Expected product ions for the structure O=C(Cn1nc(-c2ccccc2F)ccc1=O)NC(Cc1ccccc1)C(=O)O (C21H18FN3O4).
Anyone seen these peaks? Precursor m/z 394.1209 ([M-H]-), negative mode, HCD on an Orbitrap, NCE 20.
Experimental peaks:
41.9979/9; 118.0653/7; 147.0439/21; 160.0554/5; 164.0703/47
173.0706/14; 175.0425/11; 175.0862/14; 176.0502/16; 183.0548/5
185.0705/12; 189.0455/16; 190.0494/42; 203.0610/11; 211.0497/3
212.0572/3; 250.1019/17; 330.1226/6; 394.1184/100
